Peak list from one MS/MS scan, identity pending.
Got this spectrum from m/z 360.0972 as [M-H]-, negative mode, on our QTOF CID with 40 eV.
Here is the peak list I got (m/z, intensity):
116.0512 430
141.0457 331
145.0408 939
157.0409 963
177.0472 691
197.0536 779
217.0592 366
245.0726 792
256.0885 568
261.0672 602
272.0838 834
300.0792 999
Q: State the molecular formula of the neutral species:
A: C18H14F3N3O2
Q: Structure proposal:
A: O=C(Nc1ccccc1C(=O)NCC(F)(F)F)c1ccc2cc[nH]c2c1
